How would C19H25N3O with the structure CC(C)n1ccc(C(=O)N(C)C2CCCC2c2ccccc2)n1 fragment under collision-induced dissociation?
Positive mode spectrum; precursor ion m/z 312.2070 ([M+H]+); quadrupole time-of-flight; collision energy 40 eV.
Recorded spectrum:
**Intense (above 30% of base peak)** 91.054 [C7H7+],95.024 [C4H3N2O+],137.071 [C7H9N2O+]
**Faint (below 5%)** 145.102 [C11H13+],168.114 [C8H14N3O+]
CCS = 174.6
